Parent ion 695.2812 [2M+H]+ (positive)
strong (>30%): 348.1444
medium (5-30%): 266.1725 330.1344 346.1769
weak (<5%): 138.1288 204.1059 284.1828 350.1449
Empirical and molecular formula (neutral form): C16H23F2NO3S
Functional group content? alcohol; sulfonamide; benzene ring; aryl fluoride
Tentative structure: c1(F)cccc(F)c1CS(=O)(=O)NCC1(CCO)CCCCC1
MS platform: Bruker timsTOF Pro 2
Which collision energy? 20 eV
Collision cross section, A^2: 245.8
